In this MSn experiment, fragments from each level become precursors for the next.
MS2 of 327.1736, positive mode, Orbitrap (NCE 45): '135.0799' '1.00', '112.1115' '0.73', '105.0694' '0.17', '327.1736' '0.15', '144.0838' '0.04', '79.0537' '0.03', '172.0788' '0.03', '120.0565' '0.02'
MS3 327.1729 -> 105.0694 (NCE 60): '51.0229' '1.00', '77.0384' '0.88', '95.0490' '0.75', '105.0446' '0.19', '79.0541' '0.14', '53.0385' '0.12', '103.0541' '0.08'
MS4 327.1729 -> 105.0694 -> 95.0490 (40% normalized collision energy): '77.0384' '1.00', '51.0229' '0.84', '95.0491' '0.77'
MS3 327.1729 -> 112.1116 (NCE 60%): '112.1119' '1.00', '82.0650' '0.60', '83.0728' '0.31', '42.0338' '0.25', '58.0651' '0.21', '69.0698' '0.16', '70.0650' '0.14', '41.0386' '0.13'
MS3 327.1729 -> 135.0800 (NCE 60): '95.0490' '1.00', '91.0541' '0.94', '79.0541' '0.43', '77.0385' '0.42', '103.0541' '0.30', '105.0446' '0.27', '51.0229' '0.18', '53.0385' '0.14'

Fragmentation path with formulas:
C16H27N2O3S+ -(C8H18N2O3S)-> C8H9+
C16H27N2O3S+ -(C9H13NO3S)-> C7H14N+
C16H27N2O3S+ -(C7H16N2O2S)-> C9H11O+
- What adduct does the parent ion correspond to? [M+H]+
- Composition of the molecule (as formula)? C16H26N2O3S
- What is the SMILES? C(NS(=O)(=O)CCc1ccc(OC)cc1)C1CCN(C)CC1
